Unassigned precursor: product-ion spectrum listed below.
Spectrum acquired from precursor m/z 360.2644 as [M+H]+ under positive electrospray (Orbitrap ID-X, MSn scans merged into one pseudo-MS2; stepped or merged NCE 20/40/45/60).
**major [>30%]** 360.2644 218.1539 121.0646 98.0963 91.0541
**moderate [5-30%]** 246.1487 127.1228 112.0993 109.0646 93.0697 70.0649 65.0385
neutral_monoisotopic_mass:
359.2573
Major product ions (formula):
218.1539 C14H20NO+, 121.0646 C8H9O+, 91.0541 C7H7+
Which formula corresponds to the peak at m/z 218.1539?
C14H20NO+
Anyone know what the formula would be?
C21H33N3O2
Does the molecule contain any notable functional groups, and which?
amide; tertiary amine; benzene ring; piperidine; piperazine
Translate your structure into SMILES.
Cc1ccccc1OCC(=O)N1CCC(CN2CCN(C)CC2C)CC1
